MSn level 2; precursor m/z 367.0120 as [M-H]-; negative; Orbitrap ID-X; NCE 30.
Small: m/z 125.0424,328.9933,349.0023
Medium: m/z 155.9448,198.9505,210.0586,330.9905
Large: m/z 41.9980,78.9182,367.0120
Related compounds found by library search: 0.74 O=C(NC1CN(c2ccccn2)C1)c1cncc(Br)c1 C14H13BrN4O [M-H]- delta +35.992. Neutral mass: 368.0194. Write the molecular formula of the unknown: C15H17BrN2O2S. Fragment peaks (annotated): 210.0586 C10H12NO2S-; 198.9505 C6H4BrN2O-; 155.9448 C5H3BrN-; 78.9182 Br-; 41.9980 CNO-. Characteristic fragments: 78.9182 = bromide; 41.9980 = cyanate. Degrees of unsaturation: 8. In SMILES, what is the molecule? O=C(NCCC(CCO)c1cccs1)c1cncc(Br)c1.
